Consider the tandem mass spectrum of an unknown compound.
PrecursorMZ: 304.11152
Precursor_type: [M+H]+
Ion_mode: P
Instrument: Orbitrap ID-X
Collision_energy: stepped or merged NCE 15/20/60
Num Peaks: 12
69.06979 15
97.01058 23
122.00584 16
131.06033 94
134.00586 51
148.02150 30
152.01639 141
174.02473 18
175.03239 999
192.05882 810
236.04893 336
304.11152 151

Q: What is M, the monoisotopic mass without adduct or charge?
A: 303.1041
Q: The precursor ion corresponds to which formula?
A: C15H18N3O2S+
Q: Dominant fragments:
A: 236.04893 C10H10N3O2S+, 192.05882 C9H10N3S+, 175.03239 C9H7N2S+
Q: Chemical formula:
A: C15H17N3O2S
Q: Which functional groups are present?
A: carbamate; thiophene
Q: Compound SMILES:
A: O=C(NCc1nccnc1-c1ccsc1)OC1CCCC1
